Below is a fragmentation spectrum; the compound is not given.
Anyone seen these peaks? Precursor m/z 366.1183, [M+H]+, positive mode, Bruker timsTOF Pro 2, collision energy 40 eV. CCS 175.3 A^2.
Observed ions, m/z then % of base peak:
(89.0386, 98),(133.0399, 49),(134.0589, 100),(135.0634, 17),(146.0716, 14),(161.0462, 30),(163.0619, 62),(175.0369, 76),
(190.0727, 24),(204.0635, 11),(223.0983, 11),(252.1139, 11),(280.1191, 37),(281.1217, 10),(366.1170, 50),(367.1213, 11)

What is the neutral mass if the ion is [M+H]+? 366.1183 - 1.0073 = 365.1110 Da.
Accurate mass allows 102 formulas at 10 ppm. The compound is C16H14F3N5O2 (+2.9 ppm, 11 rings plus double bonds).
So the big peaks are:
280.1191 C15H14N5O+, loss of CHF3O
190.0727 C8H8N5O+, loss of C8H7F3O
175.0369 C8H6F3O+, loss of C8H9N5O
163.0619 C7H7N4O+, loss of C9H8F3NO
161.0462 C7H5N4O+, loss of C9H10F3NO
134.0589 C8H8NO+, loss of C8H7F3N4O
89.0386 C7H5+, loss of C9H10F3N5O2
Structural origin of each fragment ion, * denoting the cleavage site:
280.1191 *c1ccc(CN(C)C(=O)c2cnc3c(c2)nnn3C)cc1
190.0727 *N(C)C(=O)c1cnc2c(c1)nnn2C
175.0369 *Cc1ccc(OC(F)(F)F)cc1
163.0619 *C(=O)c1cnc2c(c1)nnn2C
The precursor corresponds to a C16H14F3N5O2 species with structure CN(Cc1ccc(OC(F)(F)F)cc1)C(=O)c1cnc2c(c1)nnn2C.
